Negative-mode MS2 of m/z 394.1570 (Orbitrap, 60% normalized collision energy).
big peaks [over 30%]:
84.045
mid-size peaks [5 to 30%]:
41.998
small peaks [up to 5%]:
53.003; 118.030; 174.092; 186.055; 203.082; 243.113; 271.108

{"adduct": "[M-H]-", "formula": "C22H22FN3O3", "smiles": "O=C(Nc1ccc(CN2CCCC2=O)cc1)C1CC(=O)N(c2ccccc2F)C1"}
